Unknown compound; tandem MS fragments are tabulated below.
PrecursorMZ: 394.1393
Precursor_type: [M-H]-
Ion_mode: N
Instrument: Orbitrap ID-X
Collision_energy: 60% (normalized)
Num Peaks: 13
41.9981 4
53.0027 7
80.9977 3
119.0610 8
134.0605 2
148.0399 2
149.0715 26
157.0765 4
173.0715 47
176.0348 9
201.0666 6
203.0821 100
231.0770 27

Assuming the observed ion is [M-H]-, M is 394.1393 + 1.0073 = 395.1466 Da.
Of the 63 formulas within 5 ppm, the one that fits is C21H21N3O5 (-3.9 ppm, RDBE 13).
What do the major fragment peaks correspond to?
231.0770 C12H11N2O3-, loss of C9H9NO2
203.0821 C11H11N2O2-, loss of C10H9NO3
176.0348 C9H6NO3-, loss of C12H14N2O2
173.0715 C10H9N2O-, loss of C11H11NO4
149.0715 C8H9N2O-, loss of C13H11NO4
119.0610 C7H7N2-, loss of C14H13NO5
53.0027 C3HO-, loss of C18H19N3O4
Formula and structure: C21H21N3O5; O=C(Nc1cnc2c(c1)COCC2)C1CC(=O)N(c2ccc3c(c2)OCCO3)C1
